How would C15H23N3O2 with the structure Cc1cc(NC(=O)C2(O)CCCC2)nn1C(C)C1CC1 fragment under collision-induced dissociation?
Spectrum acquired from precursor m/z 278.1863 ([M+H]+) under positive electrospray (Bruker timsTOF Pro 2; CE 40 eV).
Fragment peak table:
strong (>30%): 124.0512 98.0717 174.1038 164.1191
medium (5-30%): 192.1142 69.0703 232.1812 95.0494 108.0559 242.1653 136.0500
weak (<5%): 67.0543 176.1189 110.0717 166.1352 210.1249
